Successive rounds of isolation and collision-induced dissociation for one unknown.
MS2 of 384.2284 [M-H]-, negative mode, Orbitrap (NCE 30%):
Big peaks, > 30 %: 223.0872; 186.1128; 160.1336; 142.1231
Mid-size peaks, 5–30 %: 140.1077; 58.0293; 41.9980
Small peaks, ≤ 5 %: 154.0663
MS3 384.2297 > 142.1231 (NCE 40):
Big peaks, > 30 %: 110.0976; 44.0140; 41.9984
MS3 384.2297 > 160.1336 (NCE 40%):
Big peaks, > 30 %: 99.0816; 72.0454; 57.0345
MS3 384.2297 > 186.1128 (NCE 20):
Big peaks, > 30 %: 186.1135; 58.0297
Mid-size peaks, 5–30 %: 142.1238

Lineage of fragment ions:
C22H30N3O3- -(C14H14N2O2)-> C8H16NO-
C22H30N3O3- -(C14H12N2O)-> C8H18NO2-
C22H30N3O3- -(C13H14N2)-> C9H16NO3-
Q: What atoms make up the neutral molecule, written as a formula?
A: C22H31N3O3
Q: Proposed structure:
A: CC(NC(=O)NC(CO)CC(O)C(C)(C)C)c1ccc(-c2ccncc2)cc1
